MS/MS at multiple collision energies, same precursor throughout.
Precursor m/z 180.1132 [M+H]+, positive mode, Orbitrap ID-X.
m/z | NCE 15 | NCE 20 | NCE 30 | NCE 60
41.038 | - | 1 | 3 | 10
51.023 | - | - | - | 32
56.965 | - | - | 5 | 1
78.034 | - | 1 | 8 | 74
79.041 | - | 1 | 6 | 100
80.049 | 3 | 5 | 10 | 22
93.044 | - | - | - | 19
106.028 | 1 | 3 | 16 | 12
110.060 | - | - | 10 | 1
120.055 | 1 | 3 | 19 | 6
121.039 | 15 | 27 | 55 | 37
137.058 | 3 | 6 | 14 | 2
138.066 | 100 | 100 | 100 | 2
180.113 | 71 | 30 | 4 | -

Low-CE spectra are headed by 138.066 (C6H8N3O+); high-CE spectra are headed by 79.041 (C5H5N+).
Q: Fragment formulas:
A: 138.066 C6H8N3O+, 137.058 C6H7N3O+, 121.039 C6H5N2O+, 120.055 C6H6N3+, 106.028 C6H4NO+, 93.044 C5H5N2+, 80.049 C5H6N+, 79.041 C5H5N+
Q: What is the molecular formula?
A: C9H13N3O
Q: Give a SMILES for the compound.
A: CC(C)NNC(=O)c1ccncc1
Q: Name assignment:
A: iproniazid
